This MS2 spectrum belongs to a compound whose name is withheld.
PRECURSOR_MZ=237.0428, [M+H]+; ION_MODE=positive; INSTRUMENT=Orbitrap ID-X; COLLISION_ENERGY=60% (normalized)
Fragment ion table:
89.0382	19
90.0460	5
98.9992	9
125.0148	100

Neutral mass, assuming [M+H]+: 237.0428 - 1.0073 = 236.0355 Da.
Accurate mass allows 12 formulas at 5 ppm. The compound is C11H9ClN2O2 (+1.1 ppm, 8 rings plus double bonds).
Can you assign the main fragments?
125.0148 C7H6Cl+, loss of C4H4N2O2; chlorobenzyl
90.0460 C7H6+, loss of C4H4ClN2O2
89.0382 C7H5+, loss of C4H5ClN2O2
Assigned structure c1cc(Cl)cc(Cn2cc(C(=O)O)cn2)c1; molecular formula C11H9ClN2O2.
